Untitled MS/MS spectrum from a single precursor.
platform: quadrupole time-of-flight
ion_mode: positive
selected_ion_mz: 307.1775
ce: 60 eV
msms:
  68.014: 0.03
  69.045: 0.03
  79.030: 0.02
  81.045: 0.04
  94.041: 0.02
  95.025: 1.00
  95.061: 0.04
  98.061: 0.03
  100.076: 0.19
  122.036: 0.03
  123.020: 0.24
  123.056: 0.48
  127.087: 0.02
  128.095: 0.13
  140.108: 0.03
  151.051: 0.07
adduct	[M+H]+
formula	C15H22N4O3
smiles	C1(N2CCOCC2)CCN(C(=O)c2cnc(OCC)cn2)C1
